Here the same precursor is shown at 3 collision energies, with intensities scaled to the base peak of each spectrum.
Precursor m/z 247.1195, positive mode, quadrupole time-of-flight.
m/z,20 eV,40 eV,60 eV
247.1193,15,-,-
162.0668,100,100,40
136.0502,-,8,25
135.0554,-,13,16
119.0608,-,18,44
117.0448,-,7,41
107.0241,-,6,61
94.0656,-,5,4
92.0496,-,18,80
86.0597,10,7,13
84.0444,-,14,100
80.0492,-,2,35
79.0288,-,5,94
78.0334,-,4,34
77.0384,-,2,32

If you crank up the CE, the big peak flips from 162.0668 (C8H8N3O+) to 84.0444 (C4H6NO+).
adduct	[M+H-CH3OH]+
fragments	162.0668 C8H8N3O+; 136.0502 C6H6N3O+; 119.0608 C7H7N2+; 117.0448 C7H5N2+; 107.0241 C5H3N2O+; 86.0597 C4H8NO+; 84.0444 C4H6NO+; 80.0492 C5H6N+
formula	C13H18N4O3
smiles	n1nc(C2CC2)ccc1NC(=O)N1CCOC(OC)C1
